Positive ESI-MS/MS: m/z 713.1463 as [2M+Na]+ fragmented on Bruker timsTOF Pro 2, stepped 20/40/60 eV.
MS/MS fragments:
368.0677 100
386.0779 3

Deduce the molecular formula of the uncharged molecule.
C16H15N3O4S
Fragmentation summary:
368.0677 C16H15N3NaO4S+
RDBE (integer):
11
